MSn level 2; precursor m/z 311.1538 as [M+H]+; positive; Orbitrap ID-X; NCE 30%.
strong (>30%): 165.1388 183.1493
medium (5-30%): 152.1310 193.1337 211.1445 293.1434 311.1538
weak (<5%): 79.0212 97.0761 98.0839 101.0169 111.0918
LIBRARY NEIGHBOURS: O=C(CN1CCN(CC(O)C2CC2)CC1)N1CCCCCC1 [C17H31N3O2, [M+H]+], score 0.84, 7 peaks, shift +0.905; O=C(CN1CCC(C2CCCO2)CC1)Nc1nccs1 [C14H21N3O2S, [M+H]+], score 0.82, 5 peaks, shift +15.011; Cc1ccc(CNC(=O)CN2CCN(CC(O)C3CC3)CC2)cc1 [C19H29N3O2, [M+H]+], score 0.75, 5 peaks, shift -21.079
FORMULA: C14H22N4O2S
PRECURSOR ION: C14H23N4O2S+
FRAGMENTS: 293.1434 C14H21N4OS+; 211.1445 C11H19N2O2+; 193.1337 C11H17N2O+; 183.1493 C10H19N2O+; 165.1388 C10H17N2+; 152.1310 C9H16N2+; 97.0761 C5H9N2+
NEUTRAL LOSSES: H2O (water) to 293.1434
GROUPS: amide, alcohol, tertiary amine, piperazine, thiazole
SMILES: C1CC1C(O)CN1CCN(CC(=O)Nc2nccs2)CC1
